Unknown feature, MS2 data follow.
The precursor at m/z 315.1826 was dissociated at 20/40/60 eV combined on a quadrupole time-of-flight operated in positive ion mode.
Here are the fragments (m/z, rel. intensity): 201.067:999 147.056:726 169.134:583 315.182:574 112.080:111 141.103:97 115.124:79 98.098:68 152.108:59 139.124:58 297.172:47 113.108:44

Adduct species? [M+H]+
What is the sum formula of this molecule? C17H22N4O2
Which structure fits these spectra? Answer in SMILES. c1ccc2c(=O)n(CCC(=O)N3CC(C)NC(C)C3)cnc2c1
